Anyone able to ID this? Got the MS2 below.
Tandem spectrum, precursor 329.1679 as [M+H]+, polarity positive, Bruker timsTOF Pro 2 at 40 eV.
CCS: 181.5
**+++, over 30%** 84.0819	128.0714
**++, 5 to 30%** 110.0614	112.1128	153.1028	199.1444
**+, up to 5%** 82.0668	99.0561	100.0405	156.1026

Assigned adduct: [M+H]+. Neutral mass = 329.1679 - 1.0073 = 328.1606 Da.
Elemental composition C16H22F2N2O3 (+2.4 ppm, RDBE 6), picked from 42 formulas within 10 ppm.
Annotated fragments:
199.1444 C10H19N2O2+, loss of C6H4F2O
153.1028 C8H13N2O+, loss of C8H10F2O2
128.0714 C6H10NO2+, loss of C10H13F2NO
112.1128 C7H14N+, loss of C9H9F2NO3
100.0405 C4H6NO2+, loss of C12H17F2NO
99.0561 C4H7N2O+, loss of C12H16F2O2
84.0819 C5H10N+, loss of C11H13F2NO3; tetrahydropyridinium (piperidine type)
Assigned: N-[2-(3,4-difluorophenoxy)ethyl]-4-ethoxypiperidine-1-carboxamide / C16H22F2N2O3 / CCOC1CCN(C(=O)NCCOc2ccc(F)c(F)c2)CC1
